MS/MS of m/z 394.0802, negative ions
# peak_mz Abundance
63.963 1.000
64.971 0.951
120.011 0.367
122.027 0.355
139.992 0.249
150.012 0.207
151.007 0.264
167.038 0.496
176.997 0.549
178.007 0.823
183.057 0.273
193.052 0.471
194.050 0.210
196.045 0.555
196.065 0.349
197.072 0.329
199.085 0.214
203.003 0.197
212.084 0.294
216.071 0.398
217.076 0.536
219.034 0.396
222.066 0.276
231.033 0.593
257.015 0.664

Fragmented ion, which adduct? [M-H]-. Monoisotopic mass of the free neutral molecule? 395.0882. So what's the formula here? C15H20ClF2N3O3S. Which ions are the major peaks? 257.015 C10H10ClN2O2S-, 231.033 C12H8ClN2O-, 167.038 C8H8ClN2-, 64.971 HO2S-, 63.963 O2S-. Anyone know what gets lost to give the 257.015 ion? C5H9F2NO. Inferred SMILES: CC(C)NS(=O)(=O)c1ccc(Cl)c(C(=O)N2CCNCC2C(F)F)c1. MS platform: Bruker timsTOF Pro 2. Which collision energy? 60 eV. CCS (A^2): 186.0.
